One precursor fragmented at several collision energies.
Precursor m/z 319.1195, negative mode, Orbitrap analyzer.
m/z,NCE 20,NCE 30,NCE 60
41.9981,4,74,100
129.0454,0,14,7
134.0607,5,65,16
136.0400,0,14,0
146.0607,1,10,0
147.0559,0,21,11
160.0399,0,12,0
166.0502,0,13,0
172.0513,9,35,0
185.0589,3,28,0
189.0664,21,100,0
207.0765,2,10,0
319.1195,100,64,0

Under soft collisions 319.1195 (C18H15N4O2-) leads; under hard collisions 41.9981 (CNO-) leads.
Question: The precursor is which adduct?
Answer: [M-H]-
Question: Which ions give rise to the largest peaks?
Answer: 189.0664 C10H9N2O2-, 185.0589 C10H7N3O-, 172.0513 C9H6N3O-, 146.0607 C9H8NO-, 134.0607 C8H8NO-, 129.0454 C8H5N2-, 41.9981 CNO-
Question: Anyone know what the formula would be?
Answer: C18H16N4O2
Question: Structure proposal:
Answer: NC(=O)c1cccc(CCNC(=O)c2ccc3nccnc3c2)c1
